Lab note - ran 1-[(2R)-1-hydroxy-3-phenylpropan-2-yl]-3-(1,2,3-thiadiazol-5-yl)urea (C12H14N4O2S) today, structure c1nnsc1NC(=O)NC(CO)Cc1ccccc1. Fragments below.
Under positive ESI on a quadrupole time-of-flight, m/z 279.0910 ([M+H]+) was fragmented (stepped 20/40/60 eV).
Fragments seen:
**over 30%** 102.013,127.992,152.108,117.070
**5 to 30%** 91.056,79.056,279.089
CCS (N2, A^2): 229.4
